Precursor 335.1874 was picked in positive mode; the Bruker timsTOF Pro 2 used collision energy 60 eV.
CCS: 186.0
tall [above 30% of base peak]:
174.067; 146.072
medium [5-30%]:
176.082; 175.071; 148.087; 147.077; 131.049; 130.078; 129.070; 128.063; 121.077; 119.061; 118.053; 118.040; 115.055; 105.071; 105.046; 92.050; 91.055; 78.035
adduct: [M+H]+
formula: C20H22N4O
fragments: 176.082 C9H10N3O+; 174.067 C9H8N3O+; 148.087 C8H10N3+; 146.072 C8H8N3+; 105.071 C8H9+
name: 1-{1,3-dimethyl-1H-pyrazolo[3,4-b]pyridine-5-carbonyl}-3-(2-methylphenyl)pyrrolidine
smiles: Cc1ccccc1C1CCN(C(=O)c2cnc3c(c2)c(C)nn3C)C1
